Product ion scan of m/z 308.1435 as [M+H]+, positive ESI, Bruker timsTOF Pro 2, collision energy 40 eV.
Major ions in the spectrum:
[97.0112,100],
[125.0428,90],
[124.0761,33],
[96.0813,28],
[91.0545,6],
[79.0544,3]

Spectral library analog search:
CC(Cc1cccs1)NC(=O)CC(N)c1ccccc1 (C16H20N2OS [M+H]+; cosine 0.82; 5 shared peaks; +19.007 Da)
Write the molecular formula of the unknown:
C15H21N3O2S
What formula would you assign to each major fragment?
125.0428 C7H9S+; 124.0761 C7H10NO+; 97.0112 C5H5S+; 96.0813 C6H10N+
Tentative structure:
CCC(NC(=O)NC1CC(=O)N(C2CC2)C1)c1cccs1
Name:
3-(1-cyclopropyl-5-oxopyrrolidin-3-yl)-1-[1-(thiophen-2-yl)propyl]urea
